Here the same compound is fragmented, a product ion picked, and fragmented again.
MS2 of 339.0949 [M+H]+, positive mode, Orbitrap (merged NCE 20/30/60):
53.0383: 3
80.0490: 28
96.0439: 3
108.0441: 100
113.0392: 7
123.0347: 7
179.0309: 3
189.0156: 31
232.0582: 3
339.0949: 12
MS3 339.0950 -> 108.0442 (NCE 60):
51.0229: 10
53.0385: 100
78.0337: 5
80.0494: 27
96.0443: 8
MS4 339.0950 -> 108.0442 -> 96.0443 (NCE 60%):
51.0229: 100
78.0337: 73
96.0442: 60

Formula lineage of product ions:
C16H14F3N2O3+ -(C10H8F3NO2)-> C6H6NO+ -(C)-> C5H6NO+
What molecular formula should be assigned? C16H13F3N2O3
Identify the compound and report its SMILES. c1cc(OC(F)(F)F)ccc1C(=O)N1CCOc2ncccc2C1
